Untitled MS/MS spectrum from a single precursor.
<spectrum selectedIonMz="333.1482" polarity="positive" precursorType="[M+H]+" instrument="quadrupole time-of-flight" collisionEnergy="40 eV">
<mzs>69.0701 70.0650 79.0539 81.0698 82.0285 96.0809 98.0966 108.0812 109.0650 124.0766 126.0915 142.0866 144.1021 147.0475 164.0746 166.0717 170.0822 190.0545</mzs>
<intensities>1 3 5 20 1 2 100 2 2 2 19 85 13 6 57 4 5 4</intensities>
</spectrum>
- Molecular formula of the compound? C14H24N2O5S
- Best-matching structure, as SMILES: CC1CC(C(=O)O)CN(C(=O)NCC2CCCCS2(=O)=O)C1
